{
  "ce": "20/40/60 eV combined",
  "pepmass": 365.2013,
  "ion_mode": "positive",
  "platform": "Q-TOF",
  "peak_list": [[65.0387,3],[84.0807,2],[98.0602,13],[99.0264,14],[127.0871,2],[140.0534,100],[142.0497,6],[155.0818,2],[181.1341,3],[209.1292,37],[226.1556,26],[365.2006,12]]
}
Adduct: [M+H]+
Formula: C18H28N4O2S
Fragments: 226.1556 C11H20N3O2+, 209.1292 C11H17N2O2+, 140.0534 C7H10NS+, 98.0602 C5H8NO+
Smiles: Cc1nc(C)c(C(C)NC(=O)C2CCCN(C(=O)N3CCCC3)C2)s1
